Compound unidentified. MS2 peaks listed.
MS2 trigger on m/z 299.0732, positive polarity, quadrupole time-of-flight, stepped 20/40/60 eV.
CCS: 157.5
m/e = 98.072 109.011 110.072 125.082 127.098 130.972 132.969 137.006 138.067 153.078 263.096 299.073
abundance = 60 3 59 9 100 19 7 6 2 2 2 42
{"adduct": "[M+H]+", "formula": "C12H15ClN4OS", "groups": "amide; thiophene; aryl chloride", "smiles": "Cc1nnc(CNC(=O)CCc2ccc(Cl)s2)n1C"}
